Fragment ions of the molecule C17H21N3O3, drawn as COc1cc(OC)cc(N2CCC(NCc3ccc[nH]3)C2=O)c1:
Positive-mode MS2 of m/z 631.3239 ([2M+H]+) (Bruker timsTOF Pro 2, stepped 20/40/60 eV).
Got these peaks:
m=80.049 i=63 <C5H6N+>
m=159.092 i=52 <C10H11N2+>
m=166.087 i=49 <C9H12NO2+>
m=178.085 i=4 <C10H12NO2+>
m=192.103 i=8 <C11H14NO2+>
m=220.099 i=6 <C12H14NO3+>
m=221.129 i=8 <C12H17N2O2+>
m=237.124 i=95 <C12H17N2O3+>
m=249.124 i=100 <C13H17N2O3+>
m=316.166 i=63 <C17H22N3O3+>
